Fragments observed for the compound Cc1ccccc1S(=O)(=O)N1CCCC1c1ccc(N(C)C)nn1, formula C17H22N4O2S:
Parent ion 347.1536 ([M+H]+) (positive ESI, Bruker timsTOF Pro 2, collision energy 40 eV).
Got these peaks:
# m/z,Abundance
91.0545,32
134.0843,23
162.1032,19
163.1110,48
164.1188,44
174.1035,26
176.1192,100
347.1545,23
